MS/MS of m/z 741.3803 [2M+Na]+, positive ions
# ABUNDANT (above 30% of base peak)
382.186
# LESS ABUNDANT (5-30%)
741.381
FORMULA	C18H25N5O3
FRAGMENTS	382.186 C18H25N5NaO3+
INSTRUMENT	Bruker timsTOF Pro 2
COLLISION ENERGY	stepped 20/40/60 eV
CCS	264.7
